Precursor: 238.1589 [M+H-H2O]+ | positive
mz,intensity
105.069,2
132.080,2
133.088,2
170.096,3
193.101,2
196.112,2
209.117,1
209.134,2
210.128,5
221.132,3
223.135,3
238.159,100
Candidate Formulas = C17H21NO (-0.5 ppm), C9H23ClFN5 (-1.6 ppm), C14H22FNO2 (-5.0 ppm); 5 CHNOPSFCl formulas within 5 ppm
Formula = C17H21NO
Fragments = 221.132 C17H17+; 210.128 C15H16N+
Rdbe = 8
Name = UNII-3I7Q54OZV9
Smiles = Cc1cccc(C#CC2(O)CCCC3NCCC32)c1
Instrument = Orbitrap ID-X
Collision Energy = NCE 20
